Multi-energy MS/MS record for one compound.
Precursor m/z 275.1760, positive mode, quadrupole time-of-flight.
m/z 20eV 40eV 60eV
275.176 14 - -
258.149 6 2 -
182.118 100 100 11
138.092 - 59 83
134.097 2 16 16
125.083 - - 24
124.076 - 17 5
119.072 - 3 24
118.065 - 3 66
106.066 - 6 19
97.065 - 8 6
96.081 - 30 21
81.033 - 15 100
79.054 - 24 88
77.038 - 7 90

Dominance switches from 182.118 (C10H16NO2+) to 81.033 (C5H5O+) across the collision energy range.
1. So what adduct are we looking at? [M+H]+
2. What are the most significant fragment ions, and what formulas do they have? 182.118 C10H16NO2+; 138.092 C8H12NO+; 134.097 C9H12N+; 125.083 C7H11NO+; 124.076 C7H10NO+; 118.065 C8H8N+; 106.066 C7H8N+; 96.081 C6H10N+
3. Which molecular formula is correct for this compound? C16H22N2O2
4. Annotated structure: CC(CNc1ccccc1)NC(=O)C1CC2CCC1O2
5. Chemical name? N-[1-(phenylamino)propan-2-yl]-7-oxabicyclo[2.2.1]heptane-2-carboxamide
